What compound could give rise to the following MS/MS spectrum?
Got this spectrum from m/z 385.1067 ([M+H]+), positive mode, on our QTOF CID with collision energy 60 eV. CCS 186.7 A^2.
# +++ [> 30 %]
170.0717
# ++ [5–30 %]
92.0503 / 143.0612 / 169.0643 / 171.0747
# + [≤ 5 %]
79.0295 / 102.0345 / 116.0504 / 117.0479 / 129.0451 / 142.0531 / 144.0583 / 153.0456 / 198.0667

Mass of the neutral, [M+H]+ basis: 385.1067 - 1.0073 = 384.0994 Da
Mass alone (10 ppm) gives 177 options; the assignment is C19H17ClN4O3, error +1.3 ppm, RDBE 13.
Here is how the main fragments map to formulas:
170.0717 C10H8N3+, loss of C9H10ClNO3
144.0583 C7H11ClN+, loss of C12H7N3O3
102.0345 C7H4N+, loss of C12H14ClN3O3
92.0503 C6H6N+, loss of C13H12ClN3O3
Annotation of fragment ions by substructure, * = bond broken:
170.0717 *c1cccc(Nc2ncccn2)c1
92.0503 *Nc1cccc(*)c1
Solution: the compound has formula C19H17ClN4O3 and SMILES COc1cc(NC(=O)c2cccc(Nc3ncccn3)c2)c(OC)cc1Cl.
